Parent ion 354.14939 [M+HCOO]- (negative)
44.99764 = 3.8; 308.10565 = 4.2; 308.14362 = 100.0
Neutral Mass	309.1511
Formula	C15H23N3O2S
Neutral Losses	CH2O2 (formic acid from the adduct) to 308.14362
Smiles	CC(NC(=O)C1CCCC(=O)N1)c1nc(C(C)(C)C)cs1
Instrument	Orbitrap ID-X
Collision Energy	NCE 15
